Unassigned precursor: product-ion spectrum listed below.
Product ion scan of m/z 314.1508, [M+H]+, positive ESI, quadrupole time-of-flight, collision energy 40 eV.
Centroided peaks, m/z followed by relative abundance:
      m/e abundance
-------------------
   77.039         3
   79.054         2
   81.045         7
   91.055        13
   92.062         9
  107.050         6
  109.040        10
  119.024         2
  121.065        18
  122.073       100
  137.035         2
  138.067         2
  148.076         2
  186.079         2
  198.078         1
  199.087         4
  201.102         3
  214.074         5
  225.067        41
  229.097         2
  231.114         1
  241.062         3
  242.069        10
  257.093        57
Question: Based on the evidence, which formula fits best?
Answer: C17H19N3O3
Question: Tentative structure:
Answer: C=CCNC(=O)Nc1ccc(Oc2ccc(C)cc2OC)nc1
